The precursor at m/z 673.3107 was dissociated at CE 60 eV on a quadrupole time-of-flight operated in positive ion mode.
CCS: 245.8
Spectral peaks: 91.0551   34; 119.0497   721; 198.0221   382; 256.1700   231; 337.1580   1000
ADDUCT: [2M+H]+
NEUTRAL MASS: 336.1508
FORMULA: C17H24N2O3S
FRAGMENTS: 337.1580 C17H25N2O3S+; 198.0221 C8H8NO3S+; 119.0497 C8H7O+
DIAGNOSTIC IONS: 91.0551 = benzyl/tropylium
SMILES: NS(=O)(=O)Cc1cccc(C(=O)N2CCCC2C2CCCC2)c1
